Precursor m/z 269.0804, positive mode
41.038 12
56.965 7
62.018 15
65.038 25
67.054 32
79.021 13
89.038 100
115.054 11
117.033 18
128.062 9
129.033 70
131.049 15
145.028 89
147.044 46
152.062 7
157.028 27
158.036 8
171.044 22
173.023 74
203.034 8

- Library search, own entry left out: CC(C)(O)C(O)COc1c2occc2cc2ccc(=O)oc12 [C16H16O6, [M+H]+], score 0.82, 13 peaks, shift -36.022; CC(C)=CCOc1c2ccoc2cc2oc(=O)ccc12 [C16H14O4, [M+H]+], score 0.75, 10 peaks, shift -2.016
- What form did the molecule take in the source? [M+H-H2O]+
- Monoisotopic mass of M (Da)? 286.0841
- Chemical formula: C16H14O5
- NPClassifier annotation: Shikimates and Phenylpropanoids / Coumarins / Furocoumarins
- Compound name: Heraclenin
- Molecular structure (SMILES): CC1(C)OC1COc1c2occc2cc2ccc(=O)oc12
- Which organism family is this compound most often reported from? Apiaceae
- Instrument: Orbitrap ID-X
- CE: 60% (normalized)
